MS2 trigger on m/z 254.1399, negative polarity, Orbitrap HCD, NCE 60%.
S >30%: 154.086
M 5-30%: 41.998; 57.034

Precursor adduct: [M-H]-
Predicted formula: C13H21NO4
Parent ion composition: C13H20NO4-
Can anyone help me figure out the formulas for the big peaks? 57.034 C3H5O-; 41.998 CNO-
Which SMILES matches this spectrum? CC(C)(C)OC(=O)N1CCC2(CC1)CC2C(=O)O
